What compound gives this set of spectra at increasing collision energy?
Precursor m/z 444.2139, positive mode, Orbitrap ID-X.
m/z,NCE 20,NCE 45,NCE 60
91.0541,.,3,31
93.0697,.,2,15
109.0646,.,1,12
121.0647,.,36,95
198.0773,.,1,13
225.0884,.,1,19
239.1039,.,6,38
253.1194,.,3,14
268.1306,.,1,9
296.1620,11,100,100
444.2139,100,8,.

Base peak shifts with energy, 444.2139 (C24H26N7O2+) first, then 296.1620 (C15H18N7+) at the top of the ramp.
How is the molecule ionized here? [M+H]+
Which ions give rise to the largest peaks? 296.1620 C15H18N7+; 253.1194 C13H13N6+; 239.1039 C12H11N6+; 225.0884 C11H9N6+; 198.0773 C10H8N5+; 121.0647 C8H9O+; 109.0646 C7H9O+; 93.0697 C7H9+
Write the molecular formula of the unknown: C24H25N7O2
Elucidated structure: COc1ccccc1CC(=O)N1CCCN(c2ccc3nnc(-c4cccnc4)n3n2)CC1
